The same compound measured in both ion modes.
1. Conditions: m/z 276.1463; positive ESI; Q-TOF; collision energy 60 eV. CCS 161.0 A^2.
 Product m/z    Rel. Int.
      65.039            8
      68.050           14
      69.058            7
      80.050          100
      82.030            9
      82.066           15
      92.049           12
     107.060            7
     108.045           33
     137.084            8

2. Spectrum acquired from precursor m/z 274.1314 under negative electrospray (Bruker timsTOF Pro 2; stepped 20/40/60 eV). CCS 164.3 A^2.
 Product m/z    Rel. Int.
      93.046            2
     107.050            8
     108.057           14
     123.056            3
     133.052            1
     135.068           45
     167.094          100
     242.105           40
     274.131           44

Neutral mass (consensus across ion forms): 275.1390 from 276.1463 as [M+H]+; 275.1387 from 274.1314 as [M-H]-
1. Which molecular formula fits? C13H17N5O2
2. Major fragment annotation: from the [M+H]+ precursor, 108.045 C6H6NO+; 92.049 C6H6N+; 82.066 C5H8N+; 80.050 C5H6N+; 68.050 C4H6N+
3. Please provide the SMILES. COC1CN(C(=O)c2[nH]ccc2C)CC1c1c[nH]nn1
